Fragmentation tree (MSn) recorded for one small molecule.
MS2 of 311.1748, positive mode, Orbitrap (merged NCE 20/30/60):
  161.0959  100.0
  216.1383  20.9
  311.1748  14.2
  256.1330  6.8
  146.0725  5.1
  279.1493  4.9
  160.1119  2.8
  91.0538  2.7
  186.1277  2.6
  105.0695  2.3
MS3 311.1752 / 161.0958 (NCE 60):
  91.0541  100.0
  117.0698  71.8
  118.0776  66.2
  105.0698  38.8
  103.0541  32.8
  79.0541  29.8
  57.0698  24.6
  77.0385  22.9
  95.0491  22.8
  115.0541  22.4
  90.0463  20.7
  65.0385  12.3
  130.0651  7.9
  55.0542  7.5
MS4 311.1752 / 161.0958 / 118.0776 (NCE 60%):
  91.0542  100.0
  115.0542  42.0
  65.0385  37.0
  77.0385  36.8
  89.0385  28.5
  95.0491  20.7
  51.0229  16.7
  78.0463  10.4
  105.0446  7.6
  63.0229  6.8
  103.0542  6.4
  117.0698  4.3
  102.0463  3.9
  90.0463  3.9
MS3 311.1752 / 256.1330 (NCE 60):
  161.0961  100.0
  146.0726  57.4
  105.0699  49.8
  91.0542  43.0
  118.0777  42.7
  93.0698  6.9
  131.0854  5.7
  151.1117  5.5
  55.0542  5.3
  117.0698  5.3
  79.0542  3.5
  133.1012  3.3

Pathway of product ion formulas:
C19H23N2O2+, minus C8H10N2O gives C11H13O+, minus C2H3O gives C9H10+
C19H23N2O2+, minus C3H5N gives C16H18NO2+
1. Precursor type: [M+H]+
2. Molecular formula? C19H22N2O2
3. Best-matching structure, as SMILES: c1(C(=O)N2CC(Oc3ccncc3)C2)ccc(C(C)(C)C)cc1
